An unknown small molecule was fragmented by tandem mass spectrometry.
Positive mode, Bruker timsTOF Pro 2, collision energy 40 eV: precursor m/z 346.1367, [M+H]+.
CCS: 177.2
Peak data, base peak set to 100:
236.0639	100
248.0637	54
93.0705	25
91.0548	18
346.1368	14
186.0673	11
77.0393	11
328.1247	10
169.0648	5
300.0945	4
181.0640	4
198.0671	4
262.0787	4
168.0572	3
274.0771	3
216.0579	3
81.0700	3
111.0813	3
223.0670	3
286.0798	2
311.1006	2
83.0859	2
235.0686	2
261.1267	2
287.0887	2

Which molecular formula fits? C18H17F2N3O2
Functional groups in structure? aniline nitrogen; nitrile; benzene ring; pyridine
Any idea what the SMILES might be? N#Cc1cnc2ccc(OC(F)F)cc2c1NCC1CC2CCC1O2
